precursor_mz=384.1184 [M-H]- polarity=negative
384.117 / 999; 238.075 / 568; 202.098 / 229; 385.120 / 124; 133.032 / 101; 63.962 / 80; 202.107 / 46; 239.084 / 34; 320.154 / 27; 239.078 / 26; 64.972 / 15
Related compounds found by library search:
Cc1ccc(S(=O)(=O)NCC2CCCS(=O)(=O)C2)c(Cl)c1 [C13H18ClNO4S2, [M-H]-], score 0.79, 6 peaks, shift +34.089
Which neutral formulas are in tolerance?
C11H21ClFN7O5 (-5.2 ppm), C13H24ClF4NO5 (-5.8 ppm), C17H24ClN3O3S (+7.8 ppm); 118 CHNOPSFCl formulas within 10 ppm
Provide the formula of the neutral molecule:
C17H24ClN3O3S
Give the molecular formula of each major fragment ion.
238.075 C11H13ClN3O-, 202.098 C11H12N3O-, 133.032 C5H9O2S-, 63.962 O2S-
Interpret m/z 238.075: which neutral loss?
C6H10O2S
What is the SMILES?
O=C(c1cnc(NCC2CCCS(=O)(=O)C2)c(Cl)c1)N1CCCCC1
Instrument:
Bruker timsTOF Pro 2
Which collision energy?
40 eV
Collision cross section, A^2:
200.1
